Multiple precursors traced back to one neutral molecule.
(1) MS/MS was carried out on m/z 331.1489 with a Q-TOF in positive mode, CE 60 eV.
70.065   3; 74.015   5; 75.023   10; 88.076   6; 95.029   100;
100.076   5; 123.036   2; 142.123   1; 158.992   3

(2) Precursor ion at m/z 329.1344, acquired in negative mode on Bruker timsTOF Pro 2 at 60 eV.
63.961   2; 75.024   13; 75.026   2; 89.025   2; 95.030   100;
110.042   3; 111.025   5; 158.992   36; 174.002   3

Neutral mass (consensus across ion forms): 330.1416 from 331.1489 as [M+H]+; 330.1417 from 329.1344 as [M-H]-
{"formula": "C15H23FN2O3S", "fragments": "from the [M+H]+ precursor, 100.076 C5H10NO+, 95.029 C6H4F+, 88.076 C4H10NO+, 75.023 C6H3+, 74.015 C6H2+", "smiles": "C1COCCN1C(CNS(=O)(=O)c1cccc(F)c1)C(C)C"}
